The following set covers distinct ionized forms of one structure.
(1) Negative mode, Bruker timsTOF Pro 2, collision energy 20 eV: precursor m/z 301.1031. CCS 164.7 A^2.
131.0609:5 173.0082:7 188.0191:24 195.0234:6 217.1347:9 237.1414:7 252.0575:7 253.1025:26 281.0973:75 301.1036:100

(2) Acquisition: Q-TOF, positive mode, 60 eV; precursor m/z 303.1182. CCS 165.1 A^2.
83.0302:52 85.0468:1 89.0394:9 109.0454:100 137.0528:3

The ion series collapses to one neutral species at 302.1104 from 301.1031 as [M-H]-; 302.1109 from 303.1182 as [M+H]+.
1. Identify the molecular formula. C13H19FN2O3S
2. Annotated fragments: from the [M-H]- precursor, 281.0973 C13H17N2O3S-; 252.0575 C11H12N2O3S-; 188.0191 C7H7FNO2S-; 173.0082 C7H6FO2S-
3. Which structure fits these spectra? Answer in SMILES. CCC(CC)(NS(=O)(=O)c1c(C)cccc1F)C(N)=O
